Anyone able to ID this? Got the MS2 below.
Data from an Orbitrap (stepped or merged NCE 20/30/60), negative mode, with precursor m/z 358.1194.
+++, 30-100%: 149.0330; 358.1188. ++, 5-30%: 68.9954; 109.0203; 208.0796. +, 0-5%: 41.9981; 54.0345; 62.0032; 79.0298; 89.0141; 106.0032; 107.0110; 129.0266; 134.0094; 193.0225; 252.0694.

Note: [M-H]- assumed; M = 358.1194 + 1.0073 = 359.1267 Da.
Note: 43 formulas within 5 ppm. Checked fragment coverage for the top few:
C9H17F4N9S +0.8 ppm, 95%
C16H20F3N3OS -3.5 ppm, 99%
C9H20F2N7O4P -4.4 ppm, 92%
m/z 41.9981: CNO- (C16H20F3N3OS); unassigned (C9H17F4N9S).
Of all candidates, C16H20F3N3OS explains the product ions best (-3.5 ppm, RDBE 7).
Interpretation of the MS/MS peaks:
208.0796 C11H14NOS-, loss of C5H5F3N2
149.0330 C5H4F3N2-, loss of C11H15NOS
134.0094 C4HF3N2-, loss of C12H18NOS
129.0266 C5H3F2N2-, loss of C11H16FNOS
109.0203 C5H2FN2-, loss of C11H17F2NOS
68.9954 CF3-, loss of C15H19N3OS
41.9981 CNO-, loss of C15H19F3N2S; cyanate
Structural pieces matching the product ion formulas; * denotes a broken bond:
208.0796 *C(=O)Nc1ccsc1C(C)CC(C)C
149.0330 *c1cn(C)nc1C(F)(F)F
134.0094 *c1cn(*)nc1C(F)(F)F
68.9954 *C(F)(F)F
Everything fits Penthiopyrad, C16H20F3N3OS, SMILES CC(C)CC(C)c1sccc1NC(=O)c1cn(C)nc1C(F)(F)F.
